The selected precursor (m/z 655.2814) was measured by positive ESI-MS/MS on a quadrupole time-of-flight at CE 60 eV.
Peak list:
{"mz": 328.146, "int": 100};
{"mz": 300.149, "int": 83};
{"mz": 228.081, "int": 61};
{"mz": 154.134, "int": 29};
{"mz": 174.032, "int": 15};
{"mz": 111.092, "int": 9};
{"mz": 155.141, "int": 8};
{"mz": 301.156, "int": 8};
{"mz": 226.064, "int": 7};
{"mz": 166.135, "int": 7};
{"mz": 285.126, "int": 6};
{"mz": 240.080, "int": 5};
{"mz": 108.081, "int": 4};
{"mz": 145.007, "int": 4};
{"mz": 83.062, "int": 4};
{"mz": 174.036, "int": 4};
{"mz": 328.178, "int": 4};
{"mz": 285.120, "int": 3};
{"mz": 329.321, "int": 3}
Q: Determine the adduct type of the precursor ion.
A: [2M+H]+
Q: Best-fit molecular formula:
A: C13H21N5O3S
Q: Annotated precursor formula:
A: C26H43N10O6S2+
Q: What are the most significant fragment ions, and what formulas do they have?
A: 300.149 C12H22N5O2S+; 166.135 C9H16N3+; 154.134 C8H16N3+; 145.007 C4H5N2O2S+; 111.092 C6H11N2+; 108.081 C7H10N+; 83.062 C4H7N2+
Q: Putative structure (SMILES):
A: Cn1nccc1S(=O)(=O)N1CCCC(N2CCNCC2=O)C1
